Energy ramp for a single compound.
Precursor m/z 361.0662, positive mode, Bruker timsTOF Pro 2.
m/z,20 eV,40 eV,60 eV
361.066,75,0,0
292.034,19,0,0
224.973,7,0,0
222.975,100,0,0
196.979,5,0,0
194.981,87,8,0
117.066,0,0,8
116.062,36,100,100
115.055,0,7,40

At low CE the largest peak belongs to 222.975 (C10H8BrO+); by high CE, 116.062 (C9H8+) is largest.
Question: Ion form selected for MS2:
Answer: [M+H]+
Question: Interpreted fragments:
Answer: 292.034 C14H15BrNO+; 222.975 C10H8BrO+; 194.981 C9H8Br+; 116.062 C9H8+; 115.055 C9H7+
Question: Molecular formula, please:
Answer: C16H17BrN4O
Question: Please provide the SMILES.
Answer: C1CC(n2cncn2)CN1C(=O)C1(c2ccccc2Br)CC1
